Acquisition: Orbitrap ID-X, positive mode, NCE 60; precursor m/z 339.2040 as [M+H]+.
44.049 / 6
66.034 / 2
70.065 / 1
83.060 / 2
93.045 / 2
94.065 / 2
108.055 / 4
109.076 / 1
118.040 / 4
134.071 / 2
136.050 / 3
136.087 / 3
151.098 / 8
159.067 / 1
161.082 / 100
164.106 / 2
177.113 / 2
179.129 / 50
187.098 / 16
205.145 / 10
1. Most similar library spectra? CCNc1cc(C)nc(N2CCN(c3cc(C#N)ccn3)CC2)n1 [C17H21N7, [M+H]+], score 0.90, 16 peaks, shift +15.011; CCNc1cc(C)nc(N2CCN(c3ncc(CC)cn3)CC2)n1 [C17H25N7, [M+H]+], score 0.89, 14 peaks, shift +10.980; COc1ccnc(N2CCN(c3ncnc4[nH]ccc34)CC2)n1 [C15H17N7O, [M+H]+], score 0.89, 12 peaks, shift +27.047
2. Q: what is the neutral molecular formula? C17H22N8
3. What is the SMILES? CCNc1cc(C)nc(N2CCN(c3ncnc4[nH]ccc34)CC2)n1
